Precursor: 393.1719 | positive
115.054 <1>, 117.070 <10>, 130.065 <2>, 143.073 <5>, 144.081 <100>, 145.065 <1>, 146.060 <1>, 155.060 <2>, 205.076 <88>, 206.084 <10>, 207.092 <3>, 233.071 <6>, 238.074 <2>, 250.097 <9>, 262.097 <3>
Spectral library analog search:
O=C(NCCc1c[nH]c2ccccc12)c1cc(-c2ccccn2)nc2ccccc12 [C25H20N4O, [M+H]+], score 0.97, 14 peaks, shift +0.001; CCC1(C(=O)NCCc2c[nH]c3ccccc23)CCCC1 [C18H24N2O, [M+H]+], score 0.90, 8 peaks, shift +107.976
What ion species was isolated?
[M+H]+
Which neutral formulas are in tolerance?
C16H26ClF5N2O (-1.9 ppm), C25H20N4O (+2.3 ppm), C12H27F2N4O6P (+2.5 ppm), C21H28O5S (-2.9 ppm), C11H23F3N6O6 (+3.8 ppm); 56 CHNOPSFCl formulas within 5 ppm
What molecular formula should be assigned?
C25H20N4O
Which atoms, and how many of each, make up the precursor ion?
C25H21N4O+
Annotation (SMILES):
O=C(NCCc1c[nH]c2ccccc12)c1cc(-c2cccnc2)nc2ccccc12
Instrument:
Orbitrap ID-X
Energy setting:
NCE 60
